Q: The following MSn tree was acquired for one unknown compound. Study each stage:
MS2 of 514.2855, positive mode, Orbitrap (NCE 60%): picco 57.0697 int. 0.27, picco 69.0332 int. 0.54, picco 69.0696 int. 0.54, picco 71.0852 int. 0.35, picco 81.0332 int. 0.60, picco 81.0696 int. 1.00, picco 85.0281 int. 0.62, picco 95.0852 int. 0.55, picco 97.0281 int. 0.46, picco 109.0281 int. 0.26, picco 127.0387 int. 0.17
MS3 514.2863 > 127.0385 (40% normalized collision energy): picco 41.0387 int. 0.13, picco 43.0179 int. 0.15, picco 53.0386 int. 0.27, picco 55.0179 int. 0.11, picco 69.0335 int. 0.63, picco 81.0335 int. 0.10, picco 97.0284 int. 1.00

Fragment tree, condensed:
C22H44NO12+ -(C16H37NO9)-> C6H7O3+
ADDUCT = [M+NH4]+
FORMULA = C22H40O12
SMILES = CC(C)CCCCCCC(=O)OCC1OC(OC2OC(CO)C(O)C(O)C2O)C(O)C(O)C1O
